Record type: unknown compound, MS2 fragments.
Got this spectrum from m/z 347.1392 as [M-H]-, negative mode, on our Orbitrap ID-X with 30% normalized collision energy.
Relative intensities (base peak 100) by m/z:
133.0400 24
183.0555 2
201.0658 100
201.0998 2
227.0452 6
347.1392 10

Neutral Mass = 348.1474
Precursor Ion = C21H19N2O3-
Fragments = 227.0452 C12H7N2O3-, 201.0658 C11H9N2O2-, 133.0400 C7H5N2O-
Formula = C21H20N2O3
Rdbe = 13
Groups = amide, benzene ring, furan
Smiles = CCC(C(=O)Nc1ccccc1NC(=O)c1ccco1)c1ccccc1
